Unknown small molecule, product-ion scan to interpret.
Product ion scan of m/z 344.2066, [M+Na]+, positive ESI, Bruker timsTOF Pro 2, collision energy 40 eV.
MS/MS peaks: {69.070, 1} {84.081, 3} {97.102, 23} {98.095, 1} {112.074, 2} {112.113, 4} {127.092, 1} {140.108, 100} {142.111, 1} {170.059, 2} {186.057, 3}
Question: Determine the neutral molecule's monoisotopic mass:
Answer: 321.2165
Question: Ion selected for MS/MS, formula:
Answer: C16H27N5NaO2+
Question: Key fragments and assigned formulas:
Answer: 140.108 C8H14NO+; 112.113 C7H14N+; 97.102 C7H13+
Question: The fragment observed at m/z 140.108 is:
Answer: C8H14NO+
Question: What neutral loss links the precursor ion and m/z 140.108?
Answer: C8H13N4NaO
Question: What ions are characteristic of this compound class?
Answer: 84.081 = tetrahydropyridinium (piperidine type)
Question: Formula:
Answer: C16H27N5O2
Question: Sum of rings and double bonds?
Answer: 6
Question: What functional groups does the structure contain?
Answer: tertiary amine, urea, piperidine, piperazine
Question: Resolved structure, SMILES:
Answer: Cc1noc(CN2CCN(C(=O)N3C(C)CCCC3C)CC2)n1
